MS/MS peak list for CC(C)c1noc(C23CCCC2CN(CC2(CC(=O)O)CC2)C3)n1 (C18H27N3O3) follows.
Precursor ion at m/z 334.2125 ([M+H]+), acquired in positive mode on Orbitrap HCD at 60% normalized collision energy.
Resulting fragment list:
m=43.0177;h=18 [C2H3O+]
m=67.0540;h=30 [C5H7+]
m=71.0488;h=100 [C4H7O+]
m=81.0695;h=36 [C6H9+]
m=93.0695;h=14 [C7H9+]
m=110.0961;h=90 [C7H12N+]
